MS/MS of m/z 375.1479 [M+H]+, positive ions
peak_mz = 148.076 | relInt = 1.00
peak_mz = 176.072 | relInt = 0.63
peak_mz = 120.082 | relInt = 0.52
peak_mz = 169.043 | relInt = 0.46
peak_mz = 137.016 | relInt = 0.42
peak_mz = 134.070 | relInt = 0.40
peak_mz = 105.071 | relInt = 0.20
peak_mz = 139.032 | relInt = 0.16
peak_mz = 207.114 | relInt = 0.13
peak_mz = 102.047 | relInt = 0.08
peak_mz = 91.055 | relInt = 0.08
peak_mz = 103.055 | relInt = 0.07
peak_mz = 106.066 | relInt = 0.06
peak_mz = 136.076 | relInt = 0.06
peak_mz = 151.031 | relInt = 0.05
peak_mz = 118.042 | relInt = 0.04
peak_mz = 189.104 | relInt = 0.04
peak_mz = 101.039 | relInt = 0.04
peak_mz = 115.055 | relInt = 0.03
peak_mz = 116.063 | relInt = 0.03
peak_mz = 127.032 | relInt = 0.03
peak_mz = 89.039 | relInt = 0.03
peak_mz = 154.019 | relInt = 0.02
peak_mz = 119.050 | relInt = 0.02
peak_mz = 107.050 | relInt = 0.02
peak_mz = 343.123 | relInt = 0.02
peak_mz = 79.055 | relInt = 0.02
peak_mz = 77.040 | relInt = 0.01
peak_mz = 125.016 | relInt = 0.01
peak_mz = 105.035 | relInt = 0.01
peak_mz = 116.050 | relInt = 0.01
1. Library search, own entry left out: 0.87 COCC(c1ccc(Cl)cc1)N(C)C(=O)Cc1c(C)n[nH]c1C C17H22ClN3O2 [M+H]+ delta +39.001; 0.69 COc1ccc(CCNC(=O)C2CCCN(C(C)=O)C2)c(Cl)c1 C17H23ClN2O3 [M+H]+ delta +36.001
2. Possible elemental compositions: C20H23ClN2O3 (+2.4 ppm), C19H23N2O4P (+2.9 ppm), C13H25F2N2O6P (-3.2 ppm); 106 CHNOPSFCl formulas within 10 ppm
3. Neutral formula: C20H23ClN2O3
4. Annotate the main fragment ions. 207.114 C11H15N2O2+; 176.072 C10H10NO2+; 169.043 C9H10ClO+; 148.076 C9H10NO+; 139.032 C8H8Cl+; 137.016 C8H6Cl+; 120.082 C8H10N+; 105.071 C8H9+
5. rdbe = 10
6. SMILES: COCC(c1ccc(Cl)cc1)N(C)C(=O)c1ccc(CNC(C)=O)cc1
7. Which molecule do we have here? N-[1-(4-chlorophenyl)-2-methoxyethyl]-4-(acetamidomethyl)-N-methylbenzamide
8. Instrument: Bruker timsTOF Pro 2
9. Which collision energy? 40 eV
10. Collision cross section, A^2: 195.6
